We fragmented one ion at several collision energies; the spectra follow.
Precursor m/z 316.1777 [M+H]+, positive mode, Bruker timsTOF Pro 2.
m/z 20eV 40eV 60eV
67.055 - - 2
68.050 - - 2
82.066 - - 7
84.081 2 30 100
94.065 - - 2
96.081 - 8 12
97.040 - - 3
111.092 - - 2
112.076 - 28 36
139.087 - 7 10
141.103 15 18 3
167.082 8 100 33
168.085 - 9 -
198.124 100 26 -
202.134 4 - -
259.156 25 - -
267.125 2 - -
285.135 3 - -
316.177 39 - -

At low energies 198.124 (C9H16N3O2+) dominates the spectrum; 84.081 (C5H10N+) does so at high energies.
Q: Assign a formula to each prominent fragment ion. 259.156 C14H19N4O+; 198.124 C9H16N3O2+; 167.082 C8H11N2O2+; 141.103 C7H13N2O+; 112.076 C6H10NO+; 96.081 C6H10N+; 84.081 C5H10N+
Neutral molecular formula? C16H21N5O2
Compound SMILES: CNC(=O)NCC(=O)N1CCCC1Cn1cnc2ccccc21
